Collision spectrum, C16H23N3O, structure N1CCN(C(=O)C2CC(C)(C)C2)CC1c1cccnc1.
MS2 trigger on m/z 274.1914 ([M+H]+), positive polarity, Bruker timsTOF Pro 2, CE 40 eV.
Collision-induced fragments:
strong (>30%): 80.050 106.066 121.077 164.119
medium (5-30%): 83.086 85.077 94.066 98.061 130.066 133.076 147.092 154.123
